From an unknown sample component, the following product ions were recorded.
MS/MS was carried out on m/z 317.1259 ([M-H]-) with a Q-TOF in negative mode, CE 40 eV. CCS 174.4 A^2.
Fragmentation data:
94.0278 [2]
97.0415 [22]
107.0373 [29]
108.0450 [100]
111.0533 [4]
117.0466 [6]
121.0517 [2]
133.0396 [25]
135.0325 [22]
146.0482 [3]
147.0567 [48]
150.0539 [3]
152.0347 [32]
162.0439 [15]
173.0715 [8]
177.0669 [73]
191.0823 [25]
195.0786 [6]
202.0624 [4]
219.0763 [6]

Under [M-H]-, neutral M equals 317.1259 + 1.0073 = 318.1332 Da.
A 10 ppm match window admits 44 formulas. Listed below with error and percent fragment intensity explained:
C15H18N4O4 +1.2 ppm, 99%
C12H19FN4O5 -2.4 ppm, 99%
C13H23N2O5P -4.0 ppm, 98%
C9H19N8O3P +4.4 ppm, 99%
Fragment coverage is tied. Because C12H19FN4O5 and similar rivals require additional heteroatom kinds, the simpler C15H18N4O4 is chosen (+1.2 ppm; RDBE 9).
Subformula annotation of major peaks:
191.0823 C10H11N2O2-, loss of C5H6N2O2
177.0669 C9H9N2O2-, loss of C6H8N2O2
147.0567 C8H7N2O-, loss of C7H10N2O3
108.0450 C6H6NO-, loss of C9H11N3O3
97.0415 C4H5N2O-, loss of C11H12N2O3
Substructure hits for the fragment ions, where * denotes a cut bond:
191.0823 *CCN(C*)C(=O)c1cncc(C)c1O
108.0450 *c1cncc(C)c1O
97.0415 *c1nnc(CC)o1
Identified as CCc1nnc(C2CN(C(=O)c3cncc(C)c3O)CCO2)o1 (molecular formula C15H18N4O4).
